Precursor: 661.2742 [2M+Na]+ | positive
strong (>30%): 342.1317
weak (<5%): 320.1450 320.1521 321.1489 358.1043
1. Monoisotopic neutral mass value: 319.1420
2. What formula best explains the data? C17H21NO5
3. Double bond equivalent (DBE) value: 8
4. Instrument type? Bruker timsTOF Pro 2
5. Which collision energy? 40 eV
6. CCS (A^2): 233.2
